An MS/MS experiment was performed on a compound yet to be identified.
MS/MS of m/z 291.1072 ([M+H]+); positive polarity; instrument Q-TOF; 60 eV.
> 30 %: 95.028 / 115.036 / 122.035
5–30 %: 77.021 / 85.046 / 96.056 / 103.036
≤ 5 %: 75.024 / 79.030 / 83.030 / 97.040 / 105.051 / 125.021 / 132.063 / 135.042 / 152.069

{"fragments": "135.042 C6H6F3+, 132.063 C6H8F2N+, 115.036 C3H6F3O+, 103.036 C5H5F2+, 77.021 C3H3F2+", "formula": "C11H13F3N4O2", "rdbe": "6", "smiles": "O=C(Nc1ccncn1)N1CCC(O)(C(F)(F)F)CC1"}
